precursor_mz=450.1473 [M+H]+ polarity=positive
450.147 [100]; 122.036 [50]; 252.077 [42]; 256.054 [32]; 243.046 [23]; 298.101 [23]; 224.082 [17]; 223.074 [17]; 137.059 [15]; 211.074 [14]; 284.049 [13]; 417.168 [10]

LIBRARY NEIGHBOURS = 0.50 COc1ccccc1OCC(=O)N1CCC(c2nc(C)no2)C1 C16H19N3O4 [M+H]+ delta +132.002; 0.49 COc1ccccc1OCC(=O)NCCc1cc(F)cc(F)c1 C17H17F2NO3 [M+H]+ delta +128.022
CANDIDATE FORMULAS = C24H23N3O4S (-2.0 ppm), C21H33Cl2NOS2 (+4.4 ppm), C27H25ClFNS (+4.4 ppm), C20H33ClNO2PS2 (+4.8 ppm); 124 CHNOPSFCl formulas within 5 ppm
FORMULA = C24H23N3O4S
FRAGMENTS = 417.168 C24H23N3O4+, 298.101 C16H16N3OS+, 284.049 C14H10N3O2S+, 256.054 C13H10N3OS+, 137.059 C8H9O2+
SMILES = COc1ccccc1OCC(=O)Nc1ccc2c(c1)Sc1ncccc1C(=O)N2C(C)C
INSTRUMENT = Orbitrap ID-X
COLLISION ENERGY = merged NCE 20/30/60
